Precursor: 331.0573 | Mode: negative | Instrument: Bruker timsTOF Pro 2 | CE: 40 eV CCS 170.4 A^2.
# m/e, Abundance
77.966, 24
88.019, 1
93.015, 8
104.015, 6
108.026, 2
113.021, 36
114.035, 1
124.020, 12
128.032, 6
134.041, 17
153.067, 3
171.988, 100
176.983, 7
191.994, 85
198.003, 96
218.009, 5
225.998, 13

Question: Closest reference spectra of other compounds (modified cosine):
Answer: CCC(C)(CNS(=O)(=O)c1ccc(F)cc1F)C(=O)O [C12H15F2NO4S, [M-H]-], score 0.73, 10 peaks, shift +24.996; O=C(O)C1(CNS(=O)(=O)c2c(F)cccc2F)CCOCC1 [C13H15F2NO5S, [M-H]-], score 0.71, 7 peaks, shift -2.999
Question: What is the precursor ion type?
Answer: [M-H]-
Question: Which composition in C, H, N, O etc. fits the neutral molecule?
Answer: C13H14F2N2O4S
Question: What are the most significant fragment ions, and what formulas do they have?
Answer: 225.998 C9H5FNO3S-; 198.003 C8H5FNO2S-; 191.994 C6H4F2NO2S-; 176.983 C6H3F2O2S-; 171.988 C6H3FNO2S-; 113.021 C6H3F2-; 93.015 C6H2F-; 77.966 NO2S-
Question: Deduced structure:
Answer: CC(C)N1C(=O)CC(NS(=O)(=O)c2ccc(F)cc2F)C1=O
